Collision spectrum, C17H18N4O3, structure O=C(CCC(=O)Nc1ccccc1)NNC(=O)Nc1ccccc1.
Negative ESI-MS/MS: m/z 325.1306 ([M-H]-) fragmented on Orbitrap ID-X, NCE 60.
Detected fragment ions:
(41.998 12)
(70.029 6)
(92.050 100)
(96.009 3)
(97.016 21)
(113.035 79)
(129.006 3)
